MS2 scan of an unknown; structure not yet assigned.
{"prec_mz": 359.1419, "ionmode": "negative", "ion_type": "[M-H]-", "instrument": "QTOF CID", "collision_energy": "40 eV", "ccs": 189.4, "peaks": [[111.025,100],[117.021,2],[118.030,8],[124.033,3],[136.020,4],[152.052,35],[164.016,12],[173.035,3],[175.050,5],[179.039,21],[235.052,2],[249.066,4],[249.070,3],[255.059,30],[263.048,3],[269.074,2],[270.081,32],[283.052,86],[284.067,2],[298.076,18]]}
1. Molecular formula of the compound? C19H21FN2O4
2. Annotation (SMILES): CCOC(=O)Nc1cccc(C(=O)N(C)Cc2ccc(OC)c(F)c2)c1
